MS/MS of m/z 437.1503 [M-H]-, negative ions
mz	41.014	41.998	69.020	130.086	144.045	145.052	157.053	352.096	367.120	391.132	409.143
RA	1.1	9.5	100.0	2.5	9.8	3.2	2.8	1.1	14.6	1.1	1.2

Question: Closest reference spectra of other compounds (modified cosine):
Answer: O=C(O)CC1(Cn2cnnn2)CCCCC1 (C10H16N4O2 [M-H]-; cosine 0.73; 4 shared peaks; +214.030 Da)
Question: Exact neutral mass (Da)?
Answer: 438.1571
Question: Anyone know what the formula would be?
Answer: C22H23ClN6O2
Question: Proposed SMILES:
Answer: COc1ccc2[nH]cc(CCNC(=O)CC(Cn3cnnn3)c3ccc(Cl)cc3)c2c1
Question: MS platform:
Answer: Orbitrap ID-X, MSn scans merged into one pseudo-MS2
Question: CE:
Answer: stepped or merged NCE 15/20/40/60
